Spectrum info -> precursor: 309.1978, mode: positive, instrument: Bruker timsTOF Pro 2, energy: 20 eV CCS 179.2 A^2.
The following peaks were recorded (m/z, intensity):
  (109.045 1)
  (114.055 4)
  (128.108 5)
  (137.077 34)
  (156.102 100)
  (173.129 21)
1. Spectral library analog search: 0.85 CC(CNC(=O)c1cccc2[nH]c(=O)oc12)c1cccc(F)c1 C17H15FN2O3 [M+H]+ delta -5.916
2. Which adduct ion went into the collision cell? [M+H]+
3. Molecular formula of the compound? C17H25FN2O2
4. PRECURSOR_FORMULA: C17H26FN2O2+
5. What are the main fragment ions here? 173.129 C8H17N2O2+; 156.102 C8H14NO2+; 137.077 C9H10F+
6. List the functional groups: amide, benzene ring, aryl fluoride
7. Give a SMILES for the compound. C(C)CNC(=O)CCCC(=O)NC(C)(C)c1ccc(F)cc1
8. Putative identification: N'-[2-(4-fluorophenyl)propan-2-yl]-N-propylpentanediamide
